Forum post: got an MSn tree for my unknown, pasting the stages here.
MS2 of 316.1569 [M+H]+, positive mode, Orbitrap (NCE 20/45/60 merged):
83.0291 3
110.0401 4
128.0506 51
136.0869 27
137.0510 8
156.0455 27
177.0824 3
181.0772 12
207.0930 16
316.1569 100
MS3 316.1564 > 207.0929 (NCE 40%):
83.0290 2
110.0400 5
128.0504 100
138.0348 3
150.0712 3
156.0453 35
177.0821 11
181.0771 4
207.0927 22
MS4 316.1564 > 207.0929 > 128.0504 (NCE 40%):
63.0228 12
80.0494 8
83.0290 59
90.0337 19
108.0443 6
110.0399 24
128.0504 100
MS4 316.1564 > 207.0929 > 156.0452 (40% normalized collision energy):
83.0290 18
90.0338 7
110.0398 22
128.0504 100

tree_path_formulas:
C16H19FN5O+ -(C5H7N3)-> C11H12FN2O+ -(CH6FN)-> C10H6NO+
Q: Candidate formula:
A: C16H18FN5O
Q: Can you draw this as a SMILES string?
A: Cc1cnc(C(=O)N2CCN(c3ncncc3C)CC2)c(F)c1
